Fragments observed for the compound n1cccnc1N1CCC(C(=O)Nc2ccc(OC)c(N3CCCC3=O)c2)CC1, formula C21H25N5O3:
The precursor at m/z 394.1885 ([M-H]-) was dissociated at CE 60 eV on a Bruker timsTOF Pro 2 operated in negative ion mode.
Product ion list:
m/z          Abundance    label
217.0621     100          C11H9N2O3-
148.0278     63
190.0748     9
189.0671     4            C10H9N2O2-
161.0725     3            C9H9N2O-
